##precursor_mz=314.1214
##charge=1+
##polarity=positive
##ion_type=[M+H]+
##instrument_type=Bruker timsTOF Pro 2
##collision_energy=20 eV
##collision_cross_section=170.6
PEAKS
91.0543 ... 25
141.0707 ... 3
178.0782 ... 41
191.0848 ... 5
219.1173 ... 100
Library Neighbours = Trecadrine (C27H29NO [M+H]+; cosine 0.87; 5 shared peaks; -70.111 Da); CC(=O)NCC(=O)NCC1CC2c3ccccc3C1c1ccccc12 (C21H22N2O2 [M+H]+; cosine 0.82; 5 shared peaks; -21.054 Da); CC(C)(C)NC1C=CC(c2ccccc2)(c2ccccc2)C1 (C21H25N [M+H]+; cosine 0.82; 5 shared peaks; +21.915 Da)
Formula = C18H19NO2S
Smiles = CS(=O)(=O)NCC1CC2c3ccccc3C1c1ccccc12
Name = N-({tetracyclo[6.6.2.0^{2,7}.0^{9,14}]hexadeca-2,4,6,9,11,13-hexaen-15-yl}methyl)methanesulfonamide
